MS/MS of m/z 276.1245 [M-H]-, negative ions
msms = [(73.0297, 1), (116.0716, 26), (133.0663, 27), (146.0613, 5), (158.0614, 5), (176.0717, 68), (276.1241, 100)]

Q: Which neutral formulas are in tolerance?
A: C15H19NO4 (+1.3 ppm), C8H16F5N5 (-2.9 ppm), C16H15N5 (-3.5 ppm), C13H24FNS2 (-5.9 ppm); 14 CHNOPSFCl formulas within 10 ppm
Q: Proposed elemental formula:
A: C15H19NO4
Q: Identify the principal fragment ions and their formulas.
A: 176.0717 C10H10NO2-, 158.0614 C10H8NO-, 146.0613 C9H8NO-, 133.0663 C9H9O-, 116.0716 C5H10NO2-
Q: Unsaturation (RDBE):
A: 7
Q: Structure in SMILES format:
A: CC(NC(=O)C1COc2ccccc2C1)C(C)C(=O)O
Q: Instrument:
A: Bruker timsTOF Pro 2
Q: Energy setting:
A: 20 eV
Q: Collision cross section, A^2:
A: 169.7
